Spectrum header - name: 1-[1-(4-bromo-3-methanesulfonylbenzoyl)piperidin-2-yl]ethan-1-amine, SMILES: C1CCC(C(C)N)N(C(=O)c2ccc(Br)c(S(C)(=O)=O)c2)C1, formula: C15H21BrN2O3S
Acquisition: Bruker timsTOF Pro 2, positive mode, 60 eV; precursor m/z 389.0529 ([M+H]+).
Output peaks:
mz = 260.9220; intensity = 100; annotation = C8H6BrO3S+ / mz = 112.1124; intensity = 32; annotation = C7H14N+ / mz = 95.0858; intensity = 30; annotation = C7H11+ / mz = 181.9374; intensity = 21; annotation = C7H3BrO+ / mz = 215.9238; intensity = 16; annotation = C7H5BrOS+
mz = 84.0809; intensity = 13; annotation = C5H10N+ / mz = 93.0706; intensity = 12; annotation = C7H9+ / mz = 184.9607; intensity = 10; annotation = C7H6BrO+ / mz = 97.0109; intensity = 9 / mz = 232.9263; intensity = 9; annotation = C7H6BrO2S+
mz = 214.1225; intensity = 8; annotation = C14H16NO+ / mz = 77.0388; intensity = 6; annotation = C6H5+ / mz = 67.0549; intensity = 5; annotation = C5H7+ / mz = 103.0189; intensity = 4 / mz = 126.0132; intensity = 4; annotation = C6H6OS+
mz = 217.9035; intensity = 4; annotation = C6H3BrO2S+
CCS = 188.8
